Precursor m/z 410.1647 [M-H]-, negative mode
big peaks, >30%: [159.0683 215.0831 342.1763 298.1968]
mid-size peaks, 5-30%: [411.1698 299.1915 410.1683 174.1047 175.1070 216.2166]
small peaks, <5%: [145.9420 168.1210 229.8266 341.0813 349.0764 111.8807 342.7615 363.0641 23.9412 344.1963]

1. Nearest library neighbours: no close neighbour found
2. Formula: C23H26ClN3O2
3. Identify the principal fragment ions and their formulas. 342.1763 C20H25ClN3-, 215.0831 C12H11N2O2-
4. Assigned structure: c1(C(CNC(=O)c2ccc3c(c2)NC(=O)C3(C)C)N2CCCC2)ccccc1Cl
5. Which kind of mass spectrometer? Bruker timsTOF Pro 2
6. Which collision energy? 20/40/60 eV combined
7. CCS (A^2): 226.0
